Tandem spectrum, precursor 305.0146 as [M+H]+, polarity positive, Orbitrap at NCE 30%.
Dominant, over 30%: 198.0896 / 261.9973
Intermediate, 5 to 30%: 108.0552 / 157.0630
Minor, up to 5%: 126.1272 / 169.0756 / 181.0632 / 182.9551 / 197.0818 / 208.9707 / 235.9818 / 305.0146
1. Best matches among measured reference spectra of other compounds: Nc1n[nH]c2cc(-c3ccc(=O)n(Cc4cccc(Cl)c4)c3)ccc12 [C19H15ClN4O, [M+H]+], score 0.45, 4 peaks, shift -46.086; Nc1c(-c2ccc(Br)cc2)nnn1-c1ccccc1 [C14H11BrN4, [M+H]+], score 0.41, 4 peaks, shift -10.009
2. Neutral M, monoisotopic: 304.0072
3. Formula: C11H9BrN6
4. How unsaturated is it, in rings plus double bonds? 10
5. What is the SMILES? Cc1[nH]ncc1-c1nnnn1-c1ccc(Br)cc1
